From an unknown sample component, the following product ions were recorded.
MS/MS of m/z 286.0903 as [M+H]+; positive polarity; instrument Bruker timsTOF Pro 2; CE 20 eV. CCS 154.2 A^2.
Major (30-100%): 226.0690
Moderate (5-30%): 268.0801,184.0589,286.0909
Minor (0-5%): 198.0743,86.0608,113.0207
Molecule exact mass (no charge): 285.0824
Propose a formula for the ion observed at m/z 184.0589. C6H9F3NO2+
So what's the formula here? C10H14F3NO5
Structure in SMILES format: O=C(O)CC1COCCN1C(=O)COCC(F)(F)F
